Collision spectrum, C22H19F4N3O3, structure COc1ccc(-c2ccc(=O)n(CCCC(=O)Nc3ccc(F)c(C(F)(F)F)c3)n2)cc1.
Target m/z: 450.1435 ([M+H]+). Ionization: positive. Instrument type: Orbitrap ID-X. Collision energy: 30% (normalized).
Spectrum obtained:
++ (5-30%): 203.0816, 248.0695
+++ (above 30% of base peak): 271.1079, 243.1130
